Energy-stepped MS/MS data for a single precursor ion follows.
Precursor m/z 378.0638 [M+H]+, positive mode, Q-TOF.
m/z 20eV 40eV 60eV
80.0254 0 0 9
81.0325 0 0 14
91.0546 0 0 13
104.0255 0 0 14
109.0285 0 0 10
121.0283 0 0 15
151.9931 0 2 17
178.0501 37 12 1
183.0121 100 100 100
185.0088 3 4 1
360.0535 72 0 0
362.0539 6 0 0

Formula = C17H15NO7S
Smiles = CS(=O)(=O)c1ccccc1C(=O)Nc1cc2c(cc1C(=O)O)OCCO2
